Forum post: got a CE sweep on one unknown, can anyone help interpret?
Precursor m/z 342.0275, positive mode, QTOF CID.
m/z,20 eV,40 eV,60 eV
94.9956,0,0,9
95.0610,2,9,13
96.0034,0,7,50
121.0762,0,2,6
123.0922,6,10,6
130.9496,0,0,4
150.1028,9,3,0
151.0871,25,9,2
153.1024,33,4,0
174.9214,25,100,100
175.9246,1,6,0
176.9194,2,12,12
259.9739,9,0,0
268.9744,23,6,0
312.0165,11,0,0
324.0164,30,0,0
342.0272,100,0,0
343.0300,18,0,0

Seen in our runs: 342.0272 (C13H17BrN3OS+) tops the low-energy scan, 174.9214 (C5H4BrS+) tops the high-energy scan.
In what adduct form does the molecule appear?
[M+H]+
Assign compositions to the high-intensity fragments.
324.0164 C13H15BrN3S+; 312.0165 C12H15BrN3S+; 174.9214 C5H4BrS+; 153.1024 C8H13N2O+; 151.0871 C8H11N2O+; 123.0922 C7H11N2+; 96.0034 C5H4S+; 95.0610 C5H7N2+
Best-fit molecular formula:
C13H16BrN3OS
Structure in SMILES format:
Cn1ccnc1C1OCCC1NCc1csc(Br)c1
Can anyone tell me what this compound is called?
(2S,3S)-N-[(5-bromothiophen-3-yl)methyl]-2-(1-methyl-1H-imidazol-2-yl)oxolan-3-amine
